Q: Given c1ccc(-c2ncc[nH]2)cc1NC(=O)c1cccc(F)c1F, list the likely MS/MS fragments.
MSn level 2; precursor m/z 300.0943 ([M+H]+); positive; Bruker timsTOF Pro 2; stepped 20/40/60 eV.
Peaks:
strong (>30%): 141.015 [C7H3F2O+] 300.095 [C16H12F2N3O+]
medium (5-30%): 113.020 [C6H3F2+] 132.069 143.061 [C9H7N2+] 159.080 161.072
weak (<5%): 116.050 131.061 186.066 [C10H8N3O+]
